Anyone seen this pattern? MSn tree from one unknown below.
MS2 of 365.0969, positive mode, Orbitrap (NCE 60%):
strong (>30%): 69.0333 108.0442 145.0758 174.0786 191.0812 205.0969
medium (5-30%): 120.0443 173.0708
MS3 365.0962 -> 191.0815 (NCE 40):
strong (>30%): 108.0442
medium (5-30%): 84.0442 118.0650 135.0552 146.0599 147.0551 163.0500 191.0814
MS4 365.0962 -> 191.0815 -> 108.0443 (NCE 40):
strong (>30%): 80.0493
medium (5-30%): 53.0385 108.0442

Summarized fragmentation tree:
C17H18FN2O4S+ -(C7H7FO2S)-> C10H11N2O2+
{"adduct": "[M+H]+", "formula": "C17H17FN2O4S", "smiles": "COc1ccc(NS(=O)(=O)c2ccccc2F)cc1N1CCCC1=O"}
